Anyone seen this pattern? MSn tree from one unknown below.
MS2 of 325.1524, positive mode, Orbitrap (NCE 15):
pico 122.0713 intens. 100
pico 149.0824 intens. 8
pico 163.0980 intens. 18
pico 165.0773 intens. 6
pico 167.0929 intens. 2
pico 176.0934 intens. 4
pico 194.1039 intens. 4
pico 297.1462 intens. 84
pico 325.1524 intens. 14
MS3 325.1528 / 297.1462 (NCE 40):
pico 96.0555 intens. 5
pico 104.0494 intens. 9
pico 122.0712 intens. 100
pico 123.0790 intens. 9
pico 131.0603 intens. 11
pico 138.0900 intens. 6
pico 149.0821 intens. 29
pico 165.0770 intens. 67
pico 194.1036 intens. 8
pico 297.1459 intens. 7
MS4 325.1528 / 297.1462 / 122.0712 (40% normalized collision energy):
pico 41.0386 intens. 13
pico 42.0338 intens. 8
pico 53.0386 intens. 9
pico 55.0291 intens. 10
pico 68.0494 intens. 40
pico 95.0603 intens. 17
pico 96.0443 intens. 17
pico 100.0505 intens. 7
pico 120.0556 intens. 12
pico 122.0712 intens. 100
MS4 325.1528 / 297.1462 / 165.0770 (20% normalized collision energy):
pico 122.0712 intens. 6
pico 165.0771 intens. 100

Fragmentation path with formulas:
C15H17N8O+, minus N2 gives C15H17N6O+, minus C9H9N3O gives C6H8N3+
C15H17N8O+, minus N2 gives C15H17N6O+, minus C8H8N2 gives C7H9N4O+
{"adduct": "[M+H]+", "formula": "C15H16N8O", "smiles": "O=C(Cn1nnc(-c2ccccc2)n1)NC1CCc2ncnn2C1"}
